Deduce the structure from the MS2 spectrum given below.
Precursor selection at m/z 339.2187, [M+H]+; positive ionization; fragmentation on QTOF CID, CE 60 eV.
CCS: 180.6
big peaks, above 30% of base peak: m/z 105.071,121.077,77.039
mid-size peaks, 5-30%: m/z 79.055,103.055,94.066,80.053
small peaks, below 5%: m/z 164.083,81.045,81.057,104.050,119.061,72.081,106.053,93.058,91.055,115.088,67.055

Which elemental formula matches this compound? C20H26N4O
Which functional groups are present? urea, benzene ring, pyrazole
Structural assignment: CC(c1ccccc1)N(CC1CC1)C(=O)NC1CCc2[nH]ncc2C1
